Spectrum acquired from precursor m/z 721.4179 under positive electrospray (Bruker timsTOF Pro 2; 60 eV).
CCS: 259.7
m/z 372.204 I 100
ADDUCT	[2M+Na]+
NEUTRAL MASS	349.2154
FORMULA	C22H27N3O
FRAGMENTS	372.204 C22H27N3NaO+
